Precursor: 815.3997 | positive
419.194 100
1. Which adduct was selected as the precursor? [2M+Na]+
2. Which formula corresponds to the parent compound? C23H28N2O4
3. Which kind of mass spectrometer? Bruker timsTOF Pro 2
4. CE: 40 eV
5. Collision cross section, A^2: 288.3
